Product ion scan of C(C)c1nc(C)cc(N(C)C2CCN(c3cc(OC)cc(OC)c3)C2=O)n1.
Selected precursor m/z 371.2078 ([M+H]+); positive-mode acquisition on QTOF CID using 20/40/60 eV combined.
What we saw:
strong (>30%): 371.208
medium (5-30%): 150.103 152.119 166.087 176.119 178.134 204.114 205.120 313.166
weak (<5%): 97.077 121.076 190.134
Collision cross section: 198.3
